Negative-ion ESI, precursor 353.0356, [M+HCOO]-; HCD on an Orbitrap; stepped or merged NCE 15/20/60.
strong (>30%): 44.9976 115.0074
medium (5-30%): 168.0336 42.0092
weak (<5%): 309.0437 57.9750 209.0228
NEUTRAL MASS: 308.0375
FORMULA: C8H8N10S2
SMILES: Cn1nnnc1Sc1ccc(Sc2nnnn2C)nn1
